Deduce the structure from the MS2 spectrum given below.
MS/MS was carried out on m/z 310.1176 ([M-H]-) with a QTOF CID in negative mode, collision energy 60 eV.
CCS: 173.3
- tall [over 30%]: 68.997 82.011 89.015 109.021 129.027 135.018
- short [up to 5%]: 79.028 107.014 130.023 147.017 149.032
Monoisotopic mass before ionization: 311.1245. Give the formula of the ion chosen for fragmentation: C15H15F3N3O-. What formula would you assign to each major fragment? 135.018 C4H2F3N2-, 129.027 C5H3F2N2-, 109.021 C5H2FN2-, 68.997 CF3-. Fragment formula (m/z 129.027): C5H3F2N2-. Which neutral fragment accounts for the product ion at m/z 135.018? C11H13NO. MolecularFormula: C15H16F3N3O. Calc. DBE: 8. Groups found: amide, benzene ring, pyrazole, trifluoromethyl. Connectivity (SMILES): CC(CNC(=O)Cn1ccc(C(F)(F)F)n1)c1ccccc1.
